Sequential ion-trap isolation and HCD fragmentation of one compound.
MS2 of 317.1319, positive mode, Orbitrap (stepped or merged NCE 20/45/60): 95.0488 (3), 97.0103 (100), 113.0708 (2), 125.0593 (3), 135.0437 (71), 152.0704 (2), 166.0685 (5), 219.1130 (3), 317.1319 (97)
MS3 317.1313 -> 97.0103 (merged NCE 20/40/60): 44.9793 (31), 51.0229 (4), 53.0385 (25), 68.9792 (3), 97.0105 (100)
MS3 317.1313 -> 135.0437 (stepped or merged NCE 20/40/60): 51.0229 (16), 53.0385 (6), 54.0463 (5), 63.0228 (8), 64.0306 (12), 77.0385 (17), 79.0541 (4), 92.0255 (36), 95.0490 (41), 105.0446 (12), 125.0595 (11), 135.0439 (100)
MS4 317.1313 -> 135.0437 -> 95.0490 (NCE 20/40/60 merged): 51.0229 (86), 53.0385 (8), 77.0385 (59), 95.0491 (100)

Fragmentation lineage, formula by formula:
C17H21N2O2S+ -(C12H16N2O2)-> C5H5S+
C17H21N2O2S+ -(C9H14N2S)-> C8H7O2+ -(C2O)-> C6H7O+
Q: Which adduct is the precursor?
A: [M+H]+
Q: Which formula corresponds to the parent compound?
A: C17H20N2O2S
Q: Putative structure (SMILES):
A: COc1ccc(C(=O)NC2CCN(Cc3ccsc3)C2)cc1
